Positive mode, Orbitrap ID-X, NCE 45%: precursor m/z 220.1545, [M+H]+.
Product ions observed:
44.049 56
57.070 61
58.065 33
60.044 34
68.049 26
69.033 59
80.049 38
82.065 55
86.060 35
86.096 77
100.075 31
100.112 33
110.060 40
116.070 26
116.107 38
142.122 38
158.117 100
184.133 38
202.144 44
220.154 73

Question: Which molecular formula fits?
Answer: C10H21NO4
Question: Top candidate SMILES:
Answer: CCCCN1CC(O)C(O)C(O)C1CO
Question: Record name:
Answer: Miglustat
